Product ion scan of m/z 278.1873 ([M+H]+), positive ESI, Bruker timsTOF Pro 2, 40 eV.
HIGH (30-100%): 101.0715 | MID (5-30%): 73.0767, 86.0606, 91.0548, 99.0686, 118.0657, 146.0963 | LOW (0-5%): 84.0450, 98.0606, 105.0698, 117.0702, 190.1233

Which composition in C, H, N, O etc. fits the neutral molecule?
C15H23N3O2
Q: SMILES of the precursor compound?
CN(CC(N)=O)CC1OCCN(C)C1c1ccccc1
